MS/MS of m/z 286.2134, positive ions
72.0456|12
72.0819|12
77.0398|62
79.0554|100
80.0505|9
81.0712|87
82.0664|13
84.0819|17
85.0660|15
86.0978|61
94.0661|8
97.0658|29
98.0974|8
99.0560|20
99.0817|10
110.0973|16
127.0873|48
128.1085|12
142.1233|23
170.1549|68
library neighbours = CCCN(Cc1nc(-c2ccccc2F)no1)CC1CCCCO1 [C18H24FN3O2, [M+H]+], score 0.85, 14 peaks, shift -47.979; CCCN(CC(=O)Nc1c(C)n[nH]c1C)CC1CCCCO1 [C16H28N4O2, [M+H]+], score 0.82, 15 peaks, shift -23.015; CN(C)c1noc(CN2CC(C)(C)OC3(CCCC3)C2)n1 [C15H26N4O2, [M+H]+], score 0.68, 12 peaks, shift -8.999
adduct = [M+H]+
formula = C14H27N3O3
fragments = 170.1549 C10H20NO+, 81.0712 C6H9+, 79.0554 C6H7+
smiles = CCCN(CCC(=O)NC(=O)NC)CC1CCCCO1
instrument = Bruker timsTOF Pro 2
collision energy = 60 eV
ccs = 169.7
